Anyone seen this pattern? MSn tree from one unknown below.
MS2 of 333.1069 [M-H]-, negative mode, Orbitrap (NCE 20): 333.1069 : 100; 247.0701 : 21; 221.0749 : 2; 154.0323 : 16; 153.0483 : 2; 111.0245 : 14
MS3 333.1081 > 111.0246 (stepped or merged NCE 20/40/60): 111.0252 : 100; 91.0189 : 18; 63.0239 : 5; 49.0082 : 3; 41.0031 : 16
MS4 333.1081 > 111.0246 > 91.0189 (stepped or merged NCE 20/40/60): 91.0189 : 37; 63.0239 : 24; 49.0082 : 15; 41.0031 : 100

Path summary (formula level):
C17H18FN2O2S- -(C11H14N2OS)-> C6H4FO- -(FH)-> C6H3O-
1. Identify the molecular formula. C17H19FN2O2S
2. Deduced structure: c1cc(OC(CC)C(=O)Nc2nc3c(s2)CCCC3)ccc1F
